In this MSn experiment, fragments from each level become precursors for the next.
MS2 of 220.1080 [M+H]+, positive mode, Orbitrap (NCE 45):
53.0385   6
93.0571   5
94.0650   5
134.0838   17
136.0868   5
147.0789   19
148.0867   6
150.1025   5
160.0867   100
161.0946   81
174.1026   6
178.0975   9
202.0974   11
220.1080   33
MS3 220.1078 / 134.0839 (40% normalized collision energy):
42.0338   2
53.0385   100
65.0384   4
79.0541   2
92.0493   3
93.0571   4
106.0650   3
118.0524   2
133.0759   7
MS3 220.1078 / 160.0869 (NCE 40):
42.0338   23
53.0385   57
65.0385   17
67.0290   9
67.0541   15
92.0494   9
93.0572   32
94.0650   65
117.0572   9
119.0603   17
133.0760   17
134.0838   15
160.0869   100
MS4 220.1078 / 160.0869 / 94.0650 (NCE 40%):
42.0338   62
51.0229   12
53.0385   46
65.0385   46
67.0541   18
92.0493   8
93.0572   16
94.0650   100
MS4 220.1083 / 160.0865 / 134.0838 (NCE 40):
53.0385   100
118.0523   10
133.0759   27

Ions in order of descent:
C11H14N3O2+, minus C2H4O2 gives C9H10N3+, minus CN gives C8H10N2+
FORMULA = C11H13N3O2
SMILES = Cc1nc2ccnn2c(C)c1CCC(=O)O
NAME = 3-{5,7-dimethylpyrazolo[1,5-a]pyrimidin-6-yl}propanoic acid
